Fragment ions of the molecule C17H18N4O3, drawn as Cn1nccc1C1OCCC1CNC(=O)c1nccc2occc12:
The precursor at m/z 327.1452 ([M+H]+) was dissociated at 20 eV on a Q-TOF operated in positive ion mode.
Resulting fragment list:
m/z 83.0498 intensité 3 (C5H7O+) / m/z 146.0241 intensité 6 (C8H4NO2+)
m/z 153.1027 intensité 16 (C8H13N2O+) / m/z 165.1027 intensité 43 (C9H13N2O+)
m/z 175.0508 intensité 100 (C9H7N2O2+) / m/z 327.1459 intensité 8 (C17H19N4O3+)
CCS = 173.5
